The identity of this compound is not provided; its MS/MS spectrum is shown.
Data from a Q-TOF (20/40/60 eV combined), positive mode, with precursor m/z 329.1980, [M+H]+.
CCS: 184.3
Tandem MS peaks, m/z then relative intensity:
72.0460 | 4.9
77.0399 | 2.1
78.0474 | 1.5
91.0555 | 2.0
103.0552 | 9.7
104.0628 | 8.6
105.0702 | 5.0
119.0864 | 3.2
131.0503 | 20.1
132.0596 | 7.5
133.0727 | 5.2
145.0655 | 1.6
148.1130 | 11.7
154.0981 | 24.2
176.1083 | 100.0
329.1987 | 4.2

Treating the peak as [M+H]+ leaves a neutral of 329.1980 - 1.0073 = 328.1907 Da.
Mass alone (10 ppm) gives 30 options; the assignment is C18H24N4O2, error +2.4 ppm, RDBE 9.
Identify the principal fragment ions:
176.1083 C11H14NO+, loss of C7H11N3O
154.0981 C7H12N3O+, loss of C11H13NO
148.1130 C10H14N+, loss of C8H11N3O2
132.0596 C9H8O+, loss of C9H17N4O
131.0503 C9H7O+, loss of C9H18N4O
105.0702 C8H9+, loss of C10H16N4O2
104.0628 C8H8+, loss of C10H17N4O2
103.0552 C8H7+, loss of C10H18N4O2
72.0460 C3H6NO+, loss of C15H19N3O
Likely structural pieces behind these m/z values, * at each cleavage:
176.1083 *C(C)c1ccc(C(=O)N(C)C)cc1
154.0981 *NC1CC(O)C1n1cccn1
132.0596 *C(=O)c1ccc(C(*)C)cc1
131.0503 *C(=O)c1ccc(C(*)C)cc1
Output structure CC(NC1CC(O)C1n1cccn1)c1ccc(C(=O)N(C)C)cc1, formula C18H24N4O2.
